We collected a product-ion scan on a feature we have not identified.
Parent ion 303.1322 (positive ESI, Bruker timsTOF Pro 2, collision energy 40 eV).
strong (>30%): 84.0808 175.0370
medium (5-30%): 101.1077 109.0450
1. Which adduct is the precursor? [M+H]+
2. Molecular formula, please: C14H17F3N2O2
3. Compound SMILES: NCC1CCN(C(=O)Cc2ccc(OC(F)(F)F)cc2)C1
